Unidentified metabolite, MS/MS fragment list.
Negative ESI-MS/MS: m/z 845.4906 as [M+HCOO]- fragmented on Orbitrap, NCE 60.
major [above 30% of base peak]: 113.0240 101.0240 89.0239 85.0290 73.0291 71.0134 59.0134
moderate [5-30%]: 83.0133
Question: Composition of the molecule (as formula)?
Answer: C42H72O14
Question: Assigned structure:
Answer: CC(CCC(OC1OC(CO)C(O)C(O)C1O)C(C)(C)O)C1CCC2(C)C3CC=C4C(CCC(OC5OC(CO)C(O)C(O)C5O)C4(C)C)C3(C)C(O)CC12C
Question: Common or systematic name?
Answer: Mogroside IIe
Question: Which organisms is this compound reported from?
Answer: Siraitia grosvenorii
